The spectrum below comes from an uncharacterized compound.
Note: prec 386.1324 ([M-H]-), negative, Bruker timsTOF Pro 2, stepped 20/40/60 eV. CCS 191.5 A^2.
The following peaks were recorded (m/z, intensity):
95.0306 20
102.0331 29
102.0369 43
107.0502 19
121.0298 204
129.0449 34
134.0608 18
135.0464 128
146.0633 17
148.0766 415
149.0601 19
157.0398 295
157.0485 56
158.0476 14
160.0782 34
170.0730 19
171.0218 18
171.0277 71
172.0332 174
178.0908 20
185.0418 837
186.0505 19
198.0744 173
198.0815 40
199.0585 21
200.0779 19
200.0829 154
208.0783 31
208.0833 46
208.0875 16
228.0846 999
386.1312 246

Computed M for [M-H]-: 386.1324 + 1.0073 = 387.1397
formula_candidates=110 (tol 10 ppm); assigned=C20H19F2N3O3; error=+0.6 ppm; rdbe=12
MS2 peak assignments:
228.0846 C11H12F2NO2-, loss of C9H6N2O
200.0829 C11H10N3O-, loss of C9H8F2O2
198.0744 C10H10F2NO-, loss of C10H8N2O2
185.0418 C9H7F2O2-, loss of C11H11N3O
157.0398 C9H5N2O-, loss of C11H13F2NO2
148.0766 C9H10NO-, loss of C11H8F2N2O2
121.0298 C7H5O2-, loss of C13H13F2N3O
Structural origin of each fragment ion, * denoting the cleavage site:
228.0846 *N1CCOC(c2cccc(OC(F)F)c2)C1
157.0398 *C(=O)NCc1cccc(C#N)c1
Identified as N#Cc1cccc(CNC(=O)N2CCOC(c3cccc(OC(F)F)c3)C2)c1 (molecular formula C20H19F2N3O3).
